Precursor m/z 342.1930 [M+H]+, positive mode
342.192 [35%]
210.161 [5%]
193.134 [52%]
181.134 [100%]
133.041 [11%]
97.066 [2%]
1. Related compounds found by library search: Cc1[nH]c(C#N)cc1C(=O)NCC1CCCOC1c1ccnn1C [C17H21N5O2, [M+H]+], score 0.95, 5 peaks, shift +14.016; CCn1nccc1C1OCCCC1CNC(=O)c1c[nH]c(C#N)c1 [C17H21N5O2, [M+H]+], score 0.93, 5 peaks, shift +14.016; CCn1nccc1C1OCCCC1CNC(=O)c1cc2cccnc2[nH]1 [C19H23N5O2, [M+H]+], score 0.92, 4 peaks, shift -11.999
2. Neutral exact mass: 341.1852
3. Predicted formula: C18H23N5O2
4. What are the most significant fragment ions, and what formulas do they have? 210.161 C11H20N3O+; 193.134 C11H17N2O+; 181.134 C10H17N2O+; 133.041 C7H5N2O+
5. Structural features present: amide, nitrile, pyrazole
6. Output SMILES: CCn1nccc1C1OCCCC1CNC(=O)c1cc(C#N)[nH]c1C
7. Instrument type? Bruker timsTOF Pro 2
8. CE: 20 eV
9. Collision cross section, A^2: 187.7
